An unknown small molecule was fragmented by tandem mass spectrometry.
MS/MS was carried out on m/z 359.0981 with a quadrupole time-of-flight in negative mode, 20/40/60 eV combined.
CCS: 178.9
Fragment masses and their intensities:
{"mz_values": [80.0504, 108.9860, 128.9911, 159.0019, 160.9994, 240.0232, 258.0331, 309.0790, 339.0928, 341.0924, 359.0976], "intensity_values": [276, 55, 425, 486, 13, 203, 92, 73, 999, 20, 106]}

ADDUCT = [M-H]-
NEUTRAL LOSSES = FH (hydrogen fluoride) to 339.0928
FORMULA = C16H19ClF2N2O3
SMILES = O=C(NC1CCOC1c1ccc(Cl)c(F)c1)N1CCC(F)(CO)C1
